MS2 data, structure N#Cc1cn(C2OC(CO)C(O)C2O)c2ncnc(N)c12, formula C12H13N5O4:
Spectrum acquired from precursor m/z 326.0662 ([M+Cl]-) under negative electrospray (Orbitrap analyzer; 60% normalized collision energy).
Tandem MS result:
158.0471=1.000(C7H4N5-) 131.0361=0.140(C6H3N4-) 116.0249=0.075(C6H2N3-) 77.0141=0.049 184.0164=0.044
